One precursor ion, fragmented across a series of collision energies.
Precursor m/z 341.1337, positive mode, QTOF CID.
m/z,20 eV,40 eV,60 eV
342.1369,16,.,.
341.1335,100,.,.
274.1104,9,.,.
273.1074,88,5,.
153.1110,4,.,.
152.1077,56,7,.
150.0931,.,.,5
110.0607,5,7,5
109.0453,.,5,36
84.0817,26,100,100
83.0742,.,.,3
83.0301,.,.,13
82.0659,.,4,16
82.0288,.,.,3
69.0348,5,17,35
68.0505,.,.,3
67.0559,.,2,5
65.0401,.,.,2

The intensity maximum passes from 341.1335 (C16H22FN2O3S+) at low energy to 84.0817 (C5H10N+) at high energy.
adduct: [M+H]+
formula: C16H21FN2O3S
smiles: C1(C(=O)N2CCC(NS(=O)(=O)c3cc(C)cc(F)c3)CC2)CC1
